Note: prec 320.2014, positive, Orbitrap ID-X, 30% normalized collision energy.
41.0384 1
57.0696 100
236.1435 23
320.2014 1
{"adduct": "[M+H-H2O]+", "formula": "C22H27NO2", "groups": "amide; alcohol; benzene ring; pyrrolidine", "smiles": "CC(C)(C)C(=O)N1CCCC1C(O)(c1ccccc1)c1ccccc1"}
